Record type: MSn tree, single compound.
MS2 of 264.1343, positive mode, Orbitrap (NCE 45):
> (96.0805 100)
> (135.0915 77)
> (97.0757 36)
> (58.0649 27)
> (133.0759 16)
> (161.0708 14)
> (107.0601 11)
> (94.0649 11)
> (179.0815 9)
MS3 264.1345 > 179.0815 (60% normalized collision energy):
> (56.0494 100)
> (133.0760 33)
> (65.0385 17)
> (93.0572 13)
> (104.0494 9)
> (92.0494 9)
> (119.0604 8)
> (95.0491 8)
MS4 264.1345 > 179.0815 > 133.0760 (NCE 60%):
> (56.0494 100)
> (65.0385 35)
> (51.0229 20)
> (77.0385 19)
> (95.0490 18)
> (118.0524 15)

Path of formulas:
C13H18N3O3+ -(C4H7NO)-> C9H11N2O2+ -(CH2O2)-> C8H9N2+
Question: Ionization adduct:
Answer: [M+H]+
Question: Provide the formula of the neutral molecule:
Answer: C13H17N3O3
Question: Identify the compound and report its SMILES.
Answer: Cc1c(C2C(C(=O)O)CC(=O)N2C2CC2)cnn1C
